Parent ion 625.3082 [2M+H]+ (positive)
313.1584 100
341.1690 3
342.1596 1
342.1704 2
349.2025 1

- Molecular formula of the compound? C15H24N2O3S
- Instrument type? Bruker timsTOF Pro 2
- CE: 20 eV
- CCS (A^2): 243.1
